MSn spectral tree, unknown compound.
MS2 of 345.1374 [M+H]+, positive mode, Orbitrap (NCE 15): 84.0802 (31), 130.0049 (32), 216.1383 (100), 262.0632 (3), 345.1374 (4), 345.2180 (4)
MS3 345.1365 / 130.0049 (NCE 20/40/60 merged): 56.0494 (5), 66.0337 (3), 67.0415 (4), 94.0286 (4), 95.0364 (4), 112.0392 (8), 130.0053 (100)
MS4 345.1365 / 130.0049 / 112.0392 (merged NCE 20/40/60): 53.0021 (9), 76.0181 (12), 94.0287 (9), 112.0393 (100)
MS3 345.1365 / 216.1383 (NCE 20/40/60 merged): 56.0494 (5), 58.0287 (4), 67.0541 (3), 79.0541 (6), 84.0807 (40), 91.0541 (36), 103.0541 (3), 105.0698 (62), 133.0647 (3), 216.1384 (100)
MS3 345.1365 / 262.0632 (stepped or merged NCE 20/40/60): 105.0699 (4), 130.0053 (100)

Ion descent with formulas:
C19H22ClN2O2+, minus C14H17NO gives C5H5ClNO+
C19H22ClN2O2+, minus C5H4ClNO gives C14H18NO+
1. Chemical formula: C19H21ClN2O2
2. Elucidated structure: O=C(CCc1ccccc1)N1CCC(Oc2ccncc2Cl)CC1
